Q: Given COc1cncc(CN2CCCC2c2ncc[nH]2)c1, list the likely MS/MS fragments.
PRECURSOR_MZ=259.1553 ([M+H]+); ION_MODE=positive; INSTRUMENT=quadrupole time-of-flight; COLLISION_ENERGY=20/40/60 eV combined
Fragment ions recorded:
m/z (Th)	relative abundance (%)	ion
78.0347	4	C5H4N+
79.0424	4	C5H5N+
80.0265	2
92.0503	6	C6H6N+
106.0294	3	C6H4NO+
107.0372	5
122.0608	73	C7H8NO+
124.0765	5	C7H10NO+
191.1187	100	C11H15N2O+
